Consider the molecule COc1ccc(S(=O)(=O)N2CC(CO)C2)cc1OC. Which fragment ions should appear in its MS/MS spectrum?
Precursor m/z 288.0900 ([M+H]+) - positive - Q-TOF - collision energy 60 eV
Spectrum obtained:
strong (>30%): 77.0389 [C6H5+] 92.0260 [C6H4O+] 121.0288 [C7H5O2+] 107.0130 94.0417 [C6H6O+]
medium (5-30%): 66.0469 95.0130 110.0367 125.0602 [C7H9O2+] 79.0547 [C6H7+] 65.0390 79.0186
Ion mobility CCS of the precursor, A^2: 162.8
